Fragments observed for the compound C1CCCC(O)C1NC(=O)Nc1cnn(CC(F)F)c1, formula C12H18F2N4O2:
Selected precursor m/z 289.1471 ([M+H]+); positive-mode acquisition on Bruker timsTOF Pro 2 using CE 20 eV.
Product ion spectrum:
79.0552 (2) 81.0710 (10)(C6H9+) 98.0973 (100)(C6H12N+) 116.1080 (71)(C6H14NO+) 174.0480 (5)(C6H6F2N3O+) 191.0745 (15)(C6H9F2N4O+) 271.1371 (64)(C12H17F2N4O+) 289.1475 (60)(C12H19F2N4O2+)
CCS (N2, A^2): 164.3
